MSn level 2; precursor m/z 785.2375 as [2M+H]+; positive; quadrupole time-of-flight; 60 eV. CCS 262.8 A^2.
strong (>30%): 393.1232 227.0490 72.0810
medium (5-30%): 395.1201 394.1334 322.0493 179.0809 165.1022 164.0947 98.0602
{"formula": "C17H20N4O5S", "fragments": "322.0493 C13H12N3O5S+; 165.1022 C9H13N2O+; 98.0602 C5H8NO+; 72.0810 C4H10N+", "smiles": "CCc1ccc(NS(=O)(=O)c2c[nH]c(C(=O)N3CCCC3)c2)cc1[N+](=O)[O-]", "name": "N-(4-ethyl-3-nitrophenyl)-5-(pyrrolidine-1-carbonyl)-1H-pyrrole-3-sulfonamide"}
